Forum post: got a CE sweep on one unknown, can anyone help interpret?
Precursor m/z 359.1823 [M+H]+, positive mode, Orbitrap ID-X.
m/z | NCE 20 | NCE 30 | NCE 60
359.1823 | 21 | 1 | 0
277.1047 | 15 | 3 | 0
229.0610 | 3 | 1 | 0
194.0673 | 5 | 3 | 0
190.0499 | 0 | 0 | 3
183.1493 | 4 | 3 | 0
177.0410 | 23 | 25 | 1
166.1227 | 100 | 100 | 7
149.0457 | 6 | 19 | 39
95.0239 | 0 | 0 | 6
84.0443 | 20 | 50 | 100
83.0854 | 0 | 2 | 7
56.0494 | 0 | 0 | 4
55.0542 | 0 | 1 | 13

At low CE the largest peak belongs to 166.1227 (C10H16NO+); by high CE, 84.0443 (C4H6NO+) is largest.
{"fragments": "277.1047 C11H13N6O3+, 177.0410 C7H5N4O2+, 166.1227 C10H16NO+, 149.0457 C6H5N4O+, 84.0443 C4H6NO+, 55.0542 C4H7+", "formula": "C17H22N6O3", "smiles": "O=C(Cn1ncn2nccc2c1=O)NC1CC(=O)N(C2CCCCC2)C1"}
